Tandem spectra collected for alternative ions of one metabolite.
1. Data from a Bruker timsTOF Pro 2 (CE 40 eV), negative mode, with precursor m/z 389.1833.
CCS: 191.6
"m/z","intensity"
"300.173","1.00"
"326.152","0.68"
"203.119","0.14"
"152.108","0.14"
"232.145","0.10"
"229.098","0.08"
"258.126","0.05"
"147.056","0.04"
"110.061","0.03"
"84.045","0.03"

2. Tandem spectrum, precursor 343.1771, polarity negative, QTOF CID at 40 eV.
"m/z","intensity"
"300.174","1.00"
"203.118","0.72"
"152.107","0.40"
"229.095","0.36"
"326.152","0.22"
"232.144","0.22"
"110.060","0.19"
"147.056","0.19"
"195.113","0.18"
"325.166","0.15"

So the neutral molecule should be 344.1851 from 389.1833 as [M+HCOO]-, 344.1844 from 343.1771 as [M-H]-.
{"formula": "C18H24N4O3", "fragments": "from the [M+HCOO]- precursor, 326.152 C18H20N3O3-; 300.173 C17H22N3O2-; 232.145 C13H18N3O-; 203.119 C12H15N2O-; 152.108 C9H14NO-", "smiles": "NC(=O)Nc1cccc(CNC(=O)C2CCCN(C(=O)C3CC3)C2)c1"}
